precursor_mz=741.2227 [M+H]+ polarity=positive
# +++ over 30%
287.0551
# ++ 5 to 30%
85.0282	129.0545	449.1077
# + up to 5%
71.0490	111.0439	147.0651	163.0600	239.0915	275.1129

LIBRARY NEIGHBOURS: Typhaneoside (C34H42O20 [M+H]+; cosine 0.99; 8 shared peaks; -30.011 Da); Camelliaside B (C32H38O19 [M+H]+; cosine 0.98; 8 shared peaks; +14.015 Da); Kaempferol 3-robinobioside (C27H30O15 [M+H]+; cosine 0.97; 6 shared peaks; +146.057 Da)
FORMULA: C33H40O19
PRECURSOR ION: C33H41O19+
NP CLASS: Shikimates and Phenylpropanoids / Flavonoids
SMILES: OC1C(O)C(C)OC(OC2C(Oc3c(-c4ccc(O)cc4)oc4cc(O)cc(O)c4c3=O)OC(COC3OC(C)C(O)C(O)C3O)C(O)C2O)C1O
NAME: Clitorin
INSTRUMENT: Orbitrap ID-X
COLLISION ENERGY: NCE 20
